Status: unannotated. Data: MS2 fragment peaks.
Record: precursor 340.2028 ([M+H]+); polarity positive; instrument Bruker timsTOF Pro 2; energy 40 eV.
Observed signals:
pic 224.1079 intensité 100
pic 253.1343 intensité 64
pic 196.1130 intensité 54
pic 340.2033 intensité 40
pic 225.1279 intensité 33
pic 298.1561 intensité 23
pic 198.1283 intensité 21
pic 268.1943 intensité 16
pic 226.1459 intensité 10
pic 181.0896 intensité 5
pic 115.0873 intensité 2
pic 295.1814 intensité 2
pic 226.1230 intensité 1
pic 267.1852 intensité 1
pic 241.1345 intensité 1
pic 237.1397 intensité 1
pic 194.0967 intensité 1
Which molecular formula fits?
C20H25N3O2
Deduced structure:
Cc1ccc2nc3c(c(C(=O)N(CC(N)=O)C(C)C)c2c1)CCCC3
